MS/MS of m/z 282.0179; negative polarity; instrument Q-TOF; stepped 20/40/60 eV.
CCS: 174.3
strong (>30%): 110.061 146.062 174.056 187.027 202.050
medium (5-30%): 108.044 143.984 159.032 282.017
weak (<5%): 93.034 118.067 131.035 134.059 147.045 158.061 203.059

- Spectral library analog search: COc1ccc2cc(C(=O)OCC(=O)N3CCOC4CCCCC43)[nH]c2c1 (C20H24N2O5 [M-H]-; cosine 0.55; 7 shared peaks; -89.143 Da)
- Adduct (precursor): [M-H]-
- Neutral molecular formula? C12H10ClNO5
- What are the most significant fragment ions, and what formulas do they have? 202.050 C11H8NO3-, 187.027 C10H5NO3-, 174.056 C10H8NO2-
- Determine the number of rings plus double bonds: 8
- Resolved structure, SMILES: Cc1oc(CNC(=O)c2ccc(Cl)o2)cc1C(=O)O
